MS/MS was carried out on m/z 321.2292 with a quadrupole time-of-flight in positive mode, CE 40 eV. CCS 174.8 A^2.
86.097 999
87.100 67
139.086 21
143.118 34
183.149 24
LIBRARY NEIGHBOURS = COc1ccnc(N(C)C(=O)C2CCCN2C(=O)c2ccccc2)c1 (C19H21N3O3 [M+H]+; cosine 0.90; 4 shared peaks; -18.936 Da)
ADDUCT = [M+H]+
FORMULA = C17H28N4O2
PRECURSOR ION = C17H29N4O2+
SMILES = CCN(CC)CC(=O)N1CCC(Oc2cccnc2N(C)C)C1
